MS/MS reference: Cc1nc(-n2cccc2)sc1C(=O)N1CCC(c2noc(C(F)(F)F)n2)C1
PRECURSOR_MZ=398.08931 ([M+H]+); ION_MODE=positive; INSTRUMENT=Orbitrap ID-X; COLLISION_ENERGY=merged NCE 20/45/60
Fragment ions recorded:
strong (>30%): 110.00576 [C5H4NS+] 163.03239 [C8H7N2S+] 191.02726 [C9H7N2OS+] 398.08880 [C16H15F3N5O2S+]
medium (5-30%): 70.99494 104.04930 119.06024 122.00575 231.05887 [C12H11N2OS+] 260.08549 [C13H14N3OS+] 320.12534
weak (<5%): 56.01303 [C2H2NO+] 93.04469 [C5H5N2+] 233.05551
